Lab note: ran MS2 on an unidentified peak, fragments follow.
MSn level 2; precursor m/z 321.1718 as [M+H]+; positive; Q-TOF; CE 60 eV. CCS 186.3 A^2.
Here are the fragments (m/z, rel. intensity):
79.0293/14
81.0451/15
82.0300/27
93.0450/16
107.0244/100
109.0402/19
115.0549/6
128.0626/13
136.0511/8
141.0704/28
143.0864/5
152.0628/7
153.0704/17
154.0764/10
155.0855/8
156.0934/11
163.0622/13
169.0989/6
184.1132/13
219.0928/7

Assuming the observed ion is [M+H]+, M is 321.1718 - 1.0073 = 320.1645 Da.
Entry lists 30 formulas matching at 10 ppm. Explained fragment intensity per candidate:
C16H21FN4O2 -1.0 ppm, 95%
C19H20N4O +2.5 ppm, 95%
C17H25N2O2P -2.6 ppm, 93%
C16H24N4OS -8.0 ppm, 93%
Rather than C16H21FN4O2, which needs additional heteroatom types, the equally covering C19H20N4O is selected (+2.5 ppm, RDBE 12).
What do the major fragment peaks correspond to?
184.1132 C13H14N+, loss of C6H7N3O
163.0622 C7H7N4O+, loss of C12H14
156.0934 C12H12+, loss of C7H9N4O
155.0855 C12H11+, loss of C7H10N4O
154.0764 C12H10+, loss of C7H11N4O
153.0704 C12H9+, loss of C7H12N4O
141.0704 C11H9+, loss of C8H12N4O
136.0511 C6H6N3O+, loss of C13H15N
128.0626 C10H8+, loss of C9H13N4O
Fragmentation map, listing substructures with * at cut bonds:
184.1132 *N1CC=C(c2cc(C)cc(C)c2)CC1
136.0511 *c1ncnc2onc(C)c12
128.0626 *C=C(*)c1cc(C)cc(C)c1
Result: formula C19H20N4O, SMILES Cc1cc(C)cc(C2=CCN(c3ncnc4onc(C)c34)CC2)c1
